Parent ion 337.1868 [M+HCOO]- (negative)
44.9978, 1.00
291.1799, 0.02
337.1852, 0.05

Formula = C14H28O6
Np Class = Fatty acids; Fatty acyl glycosides; Fatty acyl glycosides of mono- and disaccharides
Groups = alcohol, glycoside, long alkyl chain
Smiles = C1(O)C(O)C(CO)OC(OCCCCCCCC)C1O
Instrument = Orbitrap ID-X
Collision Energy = 15% (normalized)
